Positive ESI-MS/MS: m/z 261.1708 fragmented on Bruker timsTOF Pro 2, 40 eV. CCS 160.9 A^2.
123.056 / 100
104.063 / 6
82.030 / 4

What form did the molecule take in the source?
[M+H-H2O]+
Monoisotopic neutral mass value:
278.1743
Possible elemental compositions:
C14H22N4O2 (-0.7 ppm), C14H30OS2 (+1.0 ppm), C9H23ClN8 (+2.4 ppm), C12H21F3N4 (+8.1 ppm); 10 CHNOPSFCl formulas within 10 ppm
Which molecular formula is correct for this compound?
C14H22N4O2
Seeing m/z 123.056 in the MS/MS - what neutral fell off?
C8H14N2
Top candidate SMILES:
Cc1c(C(=O)NCCN2CCCCCC2=O)cnn1C
